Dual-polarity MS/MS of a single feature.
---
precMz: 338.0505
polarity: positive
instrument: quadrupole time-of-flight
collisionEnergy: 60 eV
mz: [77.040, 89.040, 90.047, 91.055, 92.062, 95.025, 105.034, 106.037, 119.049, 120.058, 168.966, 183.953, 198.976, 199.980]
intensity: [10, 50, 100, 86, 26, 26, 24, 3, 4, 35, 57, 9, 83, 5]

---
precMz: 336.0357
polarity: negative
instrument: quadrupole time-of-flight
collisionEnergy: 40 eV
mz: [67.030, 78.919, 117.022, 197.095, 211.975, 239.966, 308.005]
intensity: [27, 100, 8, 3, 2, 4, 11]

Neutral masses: 337.0432 from 338.0505 as [M+H]+, 337.0430 from 336.0357 as [M-H]-.
What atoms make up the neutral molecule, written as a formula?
C14H16BrN3O2
Assigned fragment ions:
from the [M+H]+ precursor, 198.976 C8H8BrO+, 168.966 C7H6Br+, 91.055 C7H7+, 90.047 C7H6+, 89.040 C7H5+
Any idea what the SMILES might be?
CCn1nccc1C(=O)NCc1cc(Br)cc(OC)c1
Which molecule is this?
N-[(3-bromo-5-methoxyphenyl)methyl]-1-ethyl-1H-pyrazole-5-carboxamide
